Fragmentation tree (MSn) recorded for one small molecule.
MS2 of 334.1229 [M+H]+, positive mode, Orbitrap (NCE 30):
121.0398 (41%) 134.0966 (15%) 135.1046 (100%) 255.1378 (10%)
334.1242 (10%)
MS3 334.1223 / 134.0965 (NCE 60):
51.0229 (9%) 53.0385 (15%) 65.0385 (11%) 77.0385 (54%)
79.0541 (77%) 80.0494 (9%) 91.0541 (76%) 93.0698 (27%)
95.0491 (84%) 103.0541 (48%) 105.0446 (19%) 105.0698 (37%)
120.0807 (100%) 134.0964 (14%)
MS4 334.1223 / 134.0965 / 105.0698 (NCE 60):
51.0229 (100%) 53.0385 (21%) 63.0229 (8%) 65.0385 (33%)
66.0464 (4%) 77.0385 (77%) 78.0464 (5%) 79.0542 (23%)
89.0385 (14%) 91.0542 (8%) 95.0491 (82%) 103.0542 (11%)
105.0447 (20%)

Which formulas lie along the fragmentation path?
C16H20N3O3S+, minus C7H8N2O3S gives C9H12N+, minus CH3N gives C8H9+
Formula: C16H19N3O3S
Smiles: Cc1ccc(C)c(N(CC(=O)Nc2cccnc2)S(C)(=O)=O)c1
